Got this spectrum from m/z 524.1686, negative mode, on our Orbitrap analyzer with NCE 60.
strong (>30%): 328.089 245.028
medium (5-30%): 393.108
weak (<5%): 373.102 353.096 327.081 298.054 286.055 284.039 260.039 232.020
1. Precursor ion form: [M+HCOO]-
2. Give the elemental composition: C23H25ClF3N5O
3. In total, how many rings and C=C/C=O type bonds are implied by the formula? 12
4. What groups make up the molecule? aniline nitrogen, urea, benzene ring, pyrrolidine, aryl fluoride, aryl chloride
5. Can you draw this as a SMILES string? CC(C)NC(=O)N1CCC(N=C2Nc3cc(F)ccc3N(CC(F)F)c3ccc(Cl)cc32)C1
6. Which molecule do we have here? NVS-PAK1-1
